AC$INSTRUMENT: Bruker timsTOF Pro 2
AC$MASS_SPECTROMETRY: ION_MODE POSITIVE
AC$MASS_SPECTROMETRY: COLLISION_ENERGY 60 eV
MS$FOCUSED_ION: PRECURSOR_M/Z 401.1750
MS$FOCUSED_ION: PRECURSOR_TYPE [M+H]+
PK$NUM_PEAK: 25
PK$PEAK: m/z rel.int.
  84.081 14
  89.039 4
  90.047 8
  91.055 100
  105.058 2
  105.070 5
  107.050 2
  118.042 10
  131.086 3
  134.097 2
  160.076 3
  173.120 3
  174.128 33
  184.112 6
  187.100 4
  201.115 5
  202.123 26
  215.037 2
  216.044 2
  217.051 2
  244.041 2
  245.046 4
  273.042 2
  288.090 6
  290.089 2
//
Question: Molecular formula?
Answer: C21H25ClN4O2
Question: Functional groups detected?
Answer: amide, aniline nitrogen, benzene ring, pyridine, piperidine, aryl chloride
Question: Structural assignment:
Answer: CN(C)C(=O)c1cnc(NCc2ccc(C(=O)N3CCCCC3)cc2)c(Cl)c1
Question: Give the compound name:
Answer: 5-chloro-N,N-dimethyl-6-({[4-(piperidine-1-carbonyl)phenyl]methyl}amino)pyridine-3-carboxamide
